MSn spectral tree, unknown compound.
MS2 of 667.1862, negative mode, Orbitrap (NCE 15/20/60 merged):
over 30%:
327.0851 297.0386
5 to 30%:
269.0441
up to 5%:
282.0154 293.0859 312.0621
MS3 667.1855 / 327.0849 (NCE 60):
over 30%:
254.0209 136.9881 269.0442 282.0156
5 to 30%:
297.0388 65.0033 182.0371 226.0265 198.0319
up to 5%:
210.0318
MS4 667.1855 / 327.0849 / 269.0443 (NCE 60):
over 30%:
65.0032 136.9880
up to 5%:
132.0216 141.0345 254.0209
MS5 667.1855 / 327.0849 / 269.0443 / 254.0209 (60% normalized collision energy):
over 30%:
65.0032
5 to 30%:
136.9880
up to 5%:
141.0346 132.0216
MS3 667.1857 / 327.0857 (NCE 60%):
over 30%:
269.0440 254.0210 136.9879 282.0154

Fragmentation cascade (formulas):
C30H35O17-, minus C12H20O11 gives C18H15O6-, minus C3H6O gives C15H9O5-, minus CH3 gives C14H6O5-
How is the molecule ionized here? [M+HCOO]-. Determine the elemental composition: C29H34O15. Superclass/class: Isoflavonoid O-glycosides. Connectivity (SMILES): COc1ccc(-c2coc3c(OC)c(OC)cc(OC4OC(CO)C(O)C(O)C4OC4OCC(O)C(O)C4O)c3c2=O)cc1.
